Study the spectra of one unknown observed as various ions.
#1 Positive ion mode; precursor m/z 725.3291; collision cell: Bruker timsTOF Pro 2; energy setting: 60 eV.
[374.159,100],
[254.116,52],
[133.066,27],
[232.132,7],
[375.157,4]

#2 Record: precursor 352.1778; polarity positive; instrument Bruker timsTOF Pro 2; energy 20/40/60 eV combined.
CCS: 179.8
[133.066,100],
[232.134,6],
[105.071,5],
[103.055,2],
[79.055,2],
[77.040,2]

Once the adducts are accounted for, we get 351.1699 from 725.3291 as [2M+Na]+, 351.1705 from 352.1778 as [M+H]+.
Chemical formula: C19H21N5O2. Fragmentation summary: from the [2M+Na]+ precursor, 374.159 C19H21N5NaO2+; 254.116 C14H17NNaO2+; 133.066 C9H9O+. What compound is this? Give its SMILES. COC1CC(c2nnc3cnccn23)N(Cc2ccc3c(c2)CCO3)C1.
